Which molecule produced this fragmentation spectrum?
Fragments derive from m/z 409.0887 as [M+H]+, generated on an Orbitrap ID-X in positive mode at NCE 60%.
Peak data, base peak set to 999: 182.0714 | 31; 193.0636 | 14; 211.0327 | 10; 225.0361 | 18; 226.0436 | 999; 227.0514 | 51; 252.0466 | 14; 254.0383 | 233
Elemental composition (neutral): C21H17ClN4OS
Report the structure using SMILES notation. Nc1c(C(=O)NCCc2ccc(Cl)cc2)sc2nc(-c3ccncc3)ccc12
